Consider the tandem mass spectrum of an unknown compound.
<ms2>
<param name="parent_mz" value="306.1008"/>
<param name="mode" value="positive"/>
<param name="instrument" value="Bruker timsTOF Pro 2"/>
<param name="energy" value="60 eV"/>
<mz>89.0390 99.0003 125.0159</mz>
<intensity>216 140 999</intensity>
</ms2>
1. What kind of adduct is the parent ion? [M+H]+
2. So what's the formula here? C15H16ClN3O2
3. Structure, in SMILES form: CCN(Cc1ccccc1Cl)C(=O)c1ccc(=O)n(C)n1
